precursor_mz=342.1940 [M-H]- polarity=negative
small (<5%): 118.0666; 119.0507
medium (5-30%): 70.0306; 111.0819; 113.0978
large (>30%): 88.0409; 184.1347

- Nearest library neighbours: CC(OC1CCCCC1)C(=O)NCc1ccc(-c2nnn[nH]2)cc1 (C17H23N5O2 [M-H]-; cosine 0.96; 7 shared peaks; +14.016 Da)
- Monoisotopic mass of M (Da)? 343.2008
- Which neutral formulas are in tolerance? C18H25N5O2 (+1.3 ppm), C18H33NOS2 (+2.7 ppm), C15H29N5O2S (-8.5 ppm), C13H23F2N9 (-9.2 ppm); 29 CHNOPSFCl formulas within 10 ppm
- So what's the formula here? C18H25N5O2
- Best-matching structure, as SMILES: CC(OC1CCCCCC1)C(=O)NCc1ccc(-c2nnn[nH]2)cc1
- Which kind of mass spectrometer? Bruker timsTOF Pro 2
- CE: 40 eV
- Collision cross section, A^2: 189.3
